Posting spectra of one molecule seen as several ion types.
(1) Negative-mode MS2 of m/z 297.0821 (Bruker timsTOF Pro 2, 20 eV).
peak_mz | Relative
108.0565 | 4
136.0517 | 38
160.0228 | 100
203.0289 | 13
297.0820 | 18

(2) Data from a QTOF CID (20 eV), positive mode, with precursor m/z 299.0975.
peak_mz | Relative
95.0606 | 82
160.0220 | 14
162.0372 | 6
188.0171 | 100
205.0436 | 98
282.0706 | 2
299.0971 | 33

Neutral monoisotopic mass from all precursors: 298.0894 from 297.0821 as [M-H]-, 298.0902 from 299.0975 as [M+H]+.
Q: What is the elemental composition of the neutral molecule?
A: C15H14N4OS
Q: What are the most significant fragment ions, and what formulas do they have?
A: from the [M+H]+ precursor, 205.0436 C10H9N2OS+, 188.0171 C10H6NOS+, 162.0372 C9H8NS+, 160.0220 C9H6NS+, 95.0606 C5H7N2+
Q: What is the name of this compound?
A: N-[(3-methyl-1H-pyrazol-5-yl)methyl]-2-phenyl-1,3-thiazole-5-carboxamide
Q: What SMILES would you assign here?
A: Cc1cc(CNC(=O)c2cnc(-c3ccccc3)s2)[nH]n1
